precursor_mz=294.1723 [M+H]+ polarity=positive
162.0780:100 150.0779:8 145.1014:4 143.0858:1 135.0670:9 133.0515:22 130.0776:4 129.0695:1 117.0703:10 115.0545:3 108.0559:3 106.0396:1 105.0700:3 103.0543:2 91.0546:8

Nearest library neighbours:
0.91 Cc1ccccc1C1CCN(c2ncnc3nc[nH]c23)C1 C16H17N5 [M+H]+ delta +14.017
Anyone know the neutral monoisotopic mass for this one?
293.1640
Formula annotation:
C17H19N5
Identify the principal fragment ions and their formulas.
162.0780 C7H8N5+; 150.0779 C6H8N5+; 145.1014 C11H13+; 135.0670 C6H7N4+; 133.0515 C6H5N4+; 130.0776 C10H10+; 117.0703 C9H9+; 91.0546 C7H7+
Q: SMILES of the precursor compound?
Cn1cnc2c(NCCC3(c4ccccc4)CC3)ncnc21
Substance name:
9-methyl-N-[2-(1-phenylcyclopropyl)ethyl]-9H-purin-6-amine
MS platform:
Bruker timsTOF Pro 2
Collision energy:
40 eV
CCS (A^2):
166.7
